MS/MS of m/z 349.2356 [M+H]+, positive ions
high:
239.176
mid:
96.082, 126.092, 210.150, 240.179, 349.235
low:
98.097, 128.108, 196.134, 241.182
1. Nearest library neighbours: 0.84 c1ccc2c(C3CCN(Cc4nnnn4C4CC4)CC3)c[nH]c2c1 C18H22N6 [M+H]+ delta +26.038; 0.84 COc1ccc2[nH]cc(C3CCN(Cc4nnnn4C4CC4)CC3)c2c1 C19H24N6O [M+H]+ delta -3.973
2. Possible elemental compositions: C22H33FS (-1.1 ppm), C16H33ClN4O2 (-2.5 ppm), C17H28N6O2 (+2.7 ppm), C21H32O4 (-5.0 ppm); 23 CHNOPSFCl formulas within 10 ppm
3. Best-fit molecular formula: C17H28N6O2
4. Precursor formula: C17H29N6O2+
5. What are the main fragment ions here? 239.176 C13H23N2O2+; 210.150 C12H20NO2+; 196.134 C11H18NO2+; 126.092 C7H12NO+; 96.082 C6H10N+
6. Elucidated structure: C(c1nnnn1C1CC1)N1CCC(C(=O)N2CC(C)OC(C)C2)CC1
7. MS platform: Bruker timsTOF Pro 2
8. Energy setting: stepped 20/40/60 eV
9. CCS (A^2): 190.9
